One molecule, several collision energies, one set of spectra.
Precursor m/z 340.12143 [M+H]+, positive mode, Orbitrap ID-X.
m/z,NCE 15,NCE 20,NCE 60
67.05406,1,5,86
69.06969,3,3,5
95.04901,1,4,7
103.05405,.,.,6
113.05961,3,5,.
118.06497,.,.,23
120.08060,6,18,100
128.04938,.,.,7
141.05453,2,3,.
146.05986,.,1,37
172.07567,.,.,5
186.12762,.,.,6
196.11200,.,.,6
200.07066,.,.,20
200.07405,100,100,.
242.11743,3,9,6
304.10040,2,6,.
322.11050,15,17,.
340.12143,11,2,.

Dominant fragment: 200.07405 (C9H14NO2S+) at low energy, 120.08060 (C8H10N+) at high energy.
- Product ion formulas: 322.11050 C16H20NO4S+, 200.07405 C9H14NO2S+, 200.07066 C12H10NO2+, 146.05986 C9H8NO+, 120.08060 C8H10N+, 118.06497 C8H8N+, 67.05406 C5H7+
- Which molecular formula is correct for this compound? C16H21NO5S
- Elucidated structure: CS(=O)(=O)CCc1ccc(NC(=O)C2(C(=O)O)CCCC2)cc1
